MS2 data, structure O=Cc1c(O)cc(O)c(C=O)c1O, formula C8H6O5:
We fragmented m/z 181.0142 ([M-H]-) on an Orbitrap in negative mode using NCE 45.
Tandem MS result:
TALL, > 30 %:
65.003; 178.998
MEDIUM, 5–30 %:
67.018; 68.998; 83.013; 89.003; 91.018; 107.013; 111.008; 125.024; 135.008; 151.003; 153.019; 176.982; 181.013
SHORT, ≤ 5 %:
92.998
